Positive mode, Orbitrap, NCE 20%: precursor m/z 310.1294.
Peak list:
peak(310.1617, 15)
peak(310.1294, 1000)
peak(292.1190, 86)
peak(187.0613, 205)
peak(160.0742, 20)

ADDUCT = [M+H]+
NEUTRAL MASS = 309.1226
CANDIDATE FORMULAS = C16H23NOS2 (+0.1 ppm), C16H15N5O2 (-1.5 ppm), C13H24FNO2S2 (-3.6 ppm), C11H18F3N5S (-4.5 ppm); 15 CHNOPSFCl formulas within 5 ppm
FORMULA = C16H15N5O2
FRAGMENTS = 292.1190 C16H14N5O+, 187.0613 C9H7N4O+
GROUPS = amide, pyridine, pyrazole
SMILES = O=C(Nc1cn[nH]c1-c1ccccn1)c1noc2c1CCCC2
